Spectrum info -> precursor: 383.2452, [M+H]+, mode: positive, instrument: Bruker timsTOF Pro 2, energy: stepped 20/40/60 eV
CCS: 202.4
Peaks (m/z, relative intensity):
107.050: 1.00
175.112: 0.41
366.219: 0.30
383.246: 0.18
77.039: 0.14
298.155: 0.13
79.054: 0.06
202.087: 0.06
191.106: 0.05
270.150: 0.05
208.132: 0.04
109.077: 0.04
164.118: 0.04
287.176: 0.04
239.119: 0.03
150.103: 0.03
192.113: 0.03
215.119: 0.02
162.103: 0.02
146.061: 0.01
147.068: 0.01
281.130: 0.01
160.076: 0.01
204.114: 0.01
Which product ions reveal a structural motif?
77.039 = phenyl
Proposed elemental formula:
C22H30N4O2
Groups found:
lactam, secondary amine, benzene ring, pyrazole
Molecular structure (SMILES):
CCn1cc(C2NC(=O)CCC2NCc2cccc(OC3CCCC3)c2)cn1
